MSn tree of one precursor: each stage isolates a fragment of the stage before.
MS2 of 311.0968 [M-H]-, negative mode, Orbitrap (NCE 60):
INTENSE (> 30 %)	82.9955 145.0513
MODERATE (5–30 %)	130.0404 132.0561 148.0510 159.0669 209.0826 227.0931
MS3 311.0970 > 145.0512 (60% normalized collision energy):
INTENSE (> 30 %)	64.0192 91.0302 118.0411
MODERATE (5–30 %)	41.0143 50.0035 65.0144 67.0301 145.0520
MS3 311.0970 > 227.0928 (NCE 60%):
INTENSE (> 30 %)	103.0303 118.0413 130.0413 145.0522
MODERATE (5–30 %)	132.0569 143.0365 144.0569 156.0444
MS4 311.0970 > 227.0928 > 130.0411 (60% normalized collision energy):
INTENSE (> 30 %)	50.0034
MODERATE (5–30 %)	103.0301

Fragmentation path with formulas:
C16H15N4OS- -(C9H10OS)-> C7H5N4-
C16H15N4OS- -(C4H4S)-> C12H11N4O- -(C5H7NO)-> C7H4N3-
From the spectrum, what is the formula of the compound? C16H16N4OS. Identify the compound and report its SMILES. OC(CNc1ncnc2ncccc12)(c1cccs1)C1CC1.
